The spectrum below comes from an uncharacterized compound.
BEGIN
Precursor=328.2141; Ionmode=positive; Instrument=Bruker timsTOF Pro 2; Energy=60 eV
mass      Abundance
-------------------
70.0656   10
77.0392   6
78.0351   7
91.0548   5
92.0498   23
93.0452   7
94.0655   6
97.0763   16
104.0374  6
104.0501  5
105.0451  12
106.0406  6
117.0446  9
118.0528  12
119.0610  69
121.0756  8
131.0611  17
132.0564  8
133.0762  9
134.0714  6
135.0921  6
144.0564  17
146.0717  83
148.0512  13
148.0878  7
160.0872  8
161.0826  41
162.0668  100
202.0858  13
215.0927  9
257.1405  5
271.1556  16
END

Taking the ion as [M+H]+, the neutral mass is 328.2141 - 1.0073 = 327.2068 Da.
Formula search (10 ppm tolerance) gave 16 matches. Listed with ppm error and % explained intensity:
C15H26FN5O2 -0.7 ppm, 40%
C16H30N3O2P -2.3 ppm, 53%
C18H25N5O +2.8 ppm, 100%
C13H25F4N5 +6.8 ppm, 33%
C15H29N5OS -7.5 ppm, 40%
The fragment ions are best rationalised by C18H25N5O (delta +2.8 ppm, RDBE 9).
Annotated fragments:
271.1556 C15H19N4O+, loss of C3H7N
162.0668 C8H8N3O+, loss of C10H18N2
161.0826 C8H9N4+, loss of C10H17NO
146.0717 C8H8N3+, loss of C10H18N2O
144.0564 C8H6N3+, loss of C10H20N2O
131.0611 C8H7N2+, loss of C10H19N3O
119.0610 C7H7N2+, loss of C11H19N3O
The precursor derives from 1-methyl-4-(6-{5-[2-(1-methylcyclopropyl)ethyl]-1,2,4-oxadiazol-3-yl}pyridin-3-yl)piperazine (C18H25N5O), SMILES CN1CCN(c2ccc(-c3noc(CCC4(C)CC4)n3)nc2)CC1.
